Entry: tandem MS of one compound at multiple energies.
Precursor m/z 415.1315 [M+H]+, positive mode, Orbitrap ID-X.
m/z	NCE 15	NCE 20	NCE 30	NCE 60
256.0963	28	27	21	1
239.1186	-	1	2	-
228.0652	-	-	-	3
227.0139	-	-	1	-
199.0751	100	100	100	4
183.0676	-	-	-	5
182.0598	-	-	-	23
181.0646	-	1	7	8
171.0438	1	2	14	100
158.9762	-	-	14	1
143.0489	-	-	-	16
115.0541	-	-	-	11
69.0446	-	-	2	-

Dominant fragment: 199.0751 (C13H11O2+) at low energy, 171.0438 (C11H7O2+) at high energy.
Fragments	256.0963 C15H14NO3+; 199.0751 C13H11O2+; 182.0598 C12H8NO+; 171.0438 C11H7O2+; 143.0489 C10H7O+; 115.0541 C9H7+
Formula	C21H22N2O5S
Class	Amino acids, peptides, and analogues
Smiles	CCOc1ccc2ccccc2c1C(=O)NC1C(=O)N2C1SC(C)(C)C2C(=O)O
Name	nafcillin
